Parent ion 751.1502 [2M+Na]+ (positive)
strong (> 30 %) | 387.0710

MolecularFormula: C16H14F2N4O2S
Calc. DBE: 11
Instrument: Bruker timsTOF Pro 2
Energy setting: 60 eV
CCS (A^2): 261.8
